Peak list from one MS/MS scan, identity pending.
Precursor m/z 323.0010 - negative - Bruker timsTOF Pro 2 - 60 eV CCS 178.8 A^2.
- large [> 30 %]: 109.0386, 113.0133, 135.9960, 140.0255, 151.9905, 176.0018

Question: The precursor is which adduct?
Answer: [M-H]-
Question: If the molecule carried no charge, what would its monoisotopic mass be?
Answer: 324.0084
Question: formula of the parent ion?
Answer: C12H8ClN4O3S-
Question: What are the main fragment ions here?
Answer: 135.9960 C7H3ClN-
Question: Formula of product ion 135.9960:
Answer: C7H3ClN-
Question: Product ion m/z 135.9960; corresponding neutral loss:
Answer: C5H5N3O3S
Question: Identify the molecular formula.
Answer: C12H9ClN4O3S
Question: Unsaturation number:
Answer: 10
Question: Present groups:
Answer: aniline nitrogen; nitrile; sulfonamide; benzene ring; aryl chloride
Question: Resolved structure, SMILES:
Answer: N#Cc1ccc(S(=O)(=O)Nc2noc(C3CC3)n2)c(Cl)c1
